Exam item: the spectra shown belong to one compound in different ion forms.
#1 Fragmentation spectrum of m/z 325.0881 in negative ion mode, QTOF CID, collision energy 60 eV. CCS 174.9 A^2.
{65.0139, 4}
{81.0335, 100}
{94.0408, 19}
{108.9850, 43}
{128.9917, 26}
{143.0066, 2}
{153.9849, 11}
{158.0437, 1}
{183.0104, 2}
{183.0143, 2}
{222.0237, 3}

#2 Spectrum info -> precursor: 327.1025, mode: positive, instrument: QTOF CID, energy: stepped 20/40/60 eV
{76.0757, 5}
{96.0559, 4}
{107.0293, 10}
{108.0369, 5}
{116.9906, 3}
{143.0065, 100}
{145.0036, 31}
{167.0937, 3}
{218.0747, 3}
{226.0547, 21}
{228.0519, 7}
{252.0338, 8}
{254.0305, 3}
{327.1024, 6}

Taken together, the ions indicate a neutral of 326.0954 from 325.0881 as [M-H]-, 326.0952 from 327.1025 as [M+H]+.
Q: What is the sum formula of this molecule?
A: C14H16ClFN4O2
Q: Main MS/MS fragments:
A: from the [M+H]+ precursor, 252.0338 C11H8ClFN3O+; 226.0547 C10H10ClFN3+; 143.0065 C7H5ClF+; 107.0293 C7H4F+; 76.0757 C3H10NO+
Q: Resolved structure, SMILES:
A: C(c1ccc(Cl)c(F)c1)n1nccc1NC(=O)NC(C)CO
